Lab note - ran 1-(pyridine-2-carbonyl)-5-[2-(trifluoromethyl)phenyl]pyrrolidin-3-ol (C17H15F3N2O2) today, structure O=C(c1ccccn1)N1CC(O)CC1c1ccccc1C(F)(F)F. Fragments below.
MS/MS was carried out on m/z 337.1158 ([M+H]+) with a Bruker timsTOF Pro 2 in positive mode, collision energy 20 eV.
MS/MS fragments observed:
peak_mz: 78.0341 106.0291 123.0558 147.0560 165.0666 232.0759 259.0873 279.0927 301.0947 317.1097 319.1056 337.1164
intensity: 7 27 4 13 100 7 20 13 12 4 99 39
ann: [C5H4N+] [C6H4NO+] [C6H7N2O+] - [C8H9N2O2+] [C16H10NO+] - [C17H12FN2O+] [C17H12F3N2+] [C17H15F2N2O2+] [C17H14F3N2O+] [C17H16F3N2O2+]
Ion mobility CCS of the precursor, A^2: 167.1
